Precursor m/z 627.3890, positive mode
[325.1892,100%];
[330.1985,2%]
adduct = [2M+Na]+
formula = C18H26N2O2
fragments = 325.1892 C18H26N2NaO2+
rdbe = 7
instrument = Bruker timsTOF Pro 2
collision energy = 40 eV
ccs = 252.2
